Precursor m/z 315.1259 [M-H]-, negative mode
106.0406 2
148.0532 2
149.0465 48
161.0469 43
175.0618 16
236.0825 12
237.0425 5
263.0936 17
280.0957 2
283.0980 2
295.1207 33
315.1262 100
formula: C16H17FN4O2
groups: methoxy; benzene ring; pyrimidine; aryl fluoride
smiles: COC(c1ccccc1F)C(C)Nc1ncnc2onc(C)c12
instrument: Bruker timsTOF Pro 2
collision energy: 20 eV
ccs: 177.7
